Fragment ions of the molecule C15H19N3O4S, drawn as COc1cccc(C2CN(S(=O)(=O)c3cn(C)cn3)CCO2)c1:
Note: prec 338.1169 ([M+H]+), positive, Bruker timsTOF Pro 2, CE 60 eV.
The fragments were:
| m/z | rel. int. | ion |
|---|---|---|
| 77.0392 | 144 | C6H5+ |
| 81.0454 | 999 | C4H5N2+ |
| 82.0532 | 815 | C4H6N2+ |
| 83.0608 | 748 | C4H7N2+ |
| 91.0546 | 281 | C7H7+ |
| 103.0546 | 168 | C8H7+ |
| 115.0543 | 116 | C9H7+ |
| 117.0577 | 204 | C8H7N+ |
| 118.0644 | 110 | C8H8N+ |
| 121.0652 | 315 | C8H9O+ |
| 130.0658 | 266 | C9H8N+ |
| 131.0732 | 305 | C9H9N+ |
| 132.0445 | 109 |  |
| 133.0652 | 148 | C9H9O+ |
| 135.0806 | 115 | C9H11O+ |
| 145.0525 | 143 | C9H7NO+ |
| 146.0601 | 171 | C9H8NO+ |
| 147.0681 | 187 | C9H9NO+ |
| 160.0761 | 149 | C10H10NO+ |
| 162.0912 | 125 | C10H12NO+ |
